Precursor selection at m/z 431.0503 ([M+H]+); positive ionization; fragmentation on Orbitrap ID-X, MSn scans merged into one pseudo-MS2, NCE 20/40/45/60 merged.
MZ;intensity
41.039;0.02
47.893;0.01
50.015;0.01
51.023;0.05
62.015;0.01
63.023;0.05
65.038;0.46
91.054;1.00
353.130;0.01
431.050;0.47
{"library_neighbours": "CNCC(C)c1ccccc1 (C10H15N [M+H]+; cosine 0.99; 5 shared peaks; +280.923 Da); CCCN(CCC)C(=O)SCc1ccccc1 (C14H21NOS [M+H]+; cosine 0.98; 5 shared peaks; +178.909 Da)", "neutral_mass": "430.0429", "formula": "C22H15BrN4O", "rdbe": "17", "smiles": "O=c1c2ccccc2n2c(-c3ccc(Br)cc3)nnc2n1Cc1ccccc1"}
